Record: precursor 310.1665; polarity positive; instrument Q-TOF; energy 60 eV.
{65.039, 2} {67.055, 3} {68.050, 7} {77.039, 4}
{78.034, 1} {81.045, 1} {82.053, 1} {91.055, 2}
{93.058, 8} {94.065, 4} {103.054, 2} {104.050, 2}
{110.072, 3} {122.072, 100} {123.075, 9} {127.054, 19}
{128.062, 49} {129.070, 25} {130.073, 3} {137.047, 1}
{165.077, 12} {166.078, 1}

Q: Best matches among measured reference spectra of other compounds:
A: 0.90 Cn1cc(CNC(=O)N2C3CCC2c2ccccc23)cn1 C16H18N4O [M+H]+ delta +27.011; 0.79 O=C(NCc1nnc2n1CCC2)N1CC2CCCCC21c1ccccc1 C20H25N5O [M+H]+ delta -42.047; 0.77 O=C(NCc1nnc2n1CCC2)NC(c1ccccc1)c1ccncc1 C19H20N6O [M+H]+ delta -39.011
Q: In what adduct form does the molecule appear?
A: [M+H]+
Q: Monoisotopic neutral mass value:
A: 309.1590
Q: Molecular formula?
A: C17H19N5O
Q: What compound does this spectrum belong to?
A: 3-phenyl-N-({5H,6H,7H-pyrrolo[2,1-c][1,2,4]triazol-3-yl}methyl)-2,5-dihydro-1H-pyrrole-1-carboxamide
Q: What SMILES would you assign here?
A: c1cccc(C2=CCN(C(=O)NCc3nnc4n3CCC4)C2)c1
